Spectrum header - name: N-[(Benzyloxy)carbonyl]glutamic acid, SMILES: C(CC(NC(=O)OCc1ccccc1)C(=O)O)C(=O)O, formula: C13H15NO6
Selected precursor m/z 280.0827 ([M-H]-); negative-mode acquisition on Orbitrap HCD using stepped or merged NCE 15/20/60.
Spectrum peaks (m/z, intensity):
172.024	57
129.018	3
128.034	100
85.029	3
41.998	21
